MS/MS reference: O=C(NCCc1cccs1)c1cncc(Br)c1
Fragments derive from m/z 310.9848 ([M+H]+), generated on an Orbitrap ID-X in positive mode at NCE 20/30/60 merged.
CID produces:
     mass        RA
   67.054         7
  111.026       100
  156.952        19
  157.960         8
  173.955         6
  183.939         9
  200.966        19
  310.985        38
